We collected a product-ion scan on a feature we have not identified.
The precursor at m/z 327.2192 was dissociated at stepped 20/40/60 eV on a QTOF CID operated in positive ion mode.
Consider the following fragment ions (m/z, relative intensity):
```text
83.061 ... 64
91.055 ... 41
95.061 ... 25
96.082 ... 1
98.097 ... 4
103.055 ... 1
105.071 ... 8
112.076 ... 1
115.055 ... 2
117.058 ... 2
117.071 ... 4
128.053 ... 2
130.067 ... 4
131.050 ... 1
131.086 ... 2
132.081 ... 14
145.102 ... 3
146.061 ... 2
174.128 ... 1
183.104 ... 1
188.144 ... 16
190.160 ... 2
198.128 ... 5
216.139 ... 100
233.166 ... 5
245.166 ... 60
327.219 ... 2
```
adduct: [M+H]+
formula: C19H26N4O
groups: urea; benzene ring; piperidine; pyrazole
smiles: Cc1n[nH]cc1CNC(=O)N1CCC(C)(C)C(c2ccccc2)C1
name: 4,4-dimethyl-N-[(3-methyl-1H-pyrazol-4-yl)methyl]-3-phenylpiperidine-1-carboxamide
